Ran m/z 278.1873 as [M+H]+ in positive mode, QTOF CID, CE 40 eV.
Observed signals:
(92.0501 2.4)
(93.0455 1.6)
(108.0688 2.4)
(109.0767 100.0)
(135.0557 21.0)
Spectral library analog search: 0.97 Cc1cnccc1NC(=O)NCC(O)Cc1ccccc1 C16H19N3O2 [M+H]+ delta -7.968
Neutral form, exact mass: 277.1790
Formulas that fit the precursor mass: C13H28NO3P (-2.4 ppm), C14H28ClNO2 (-3.0 ppm), C15H23N3O2 (+3.6 ppm), C10H21F2N7 (-9.5 ppm); 9 CHNOPSFCl formulas within 10 ppm
Which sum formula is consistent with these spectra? C15H23N3O2
Total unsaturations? 6
List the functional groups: urea, pyridine
What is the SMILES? N(C(=O)Nc1ccnc(C)c1)C1CC(C)(C)OC1(C)C
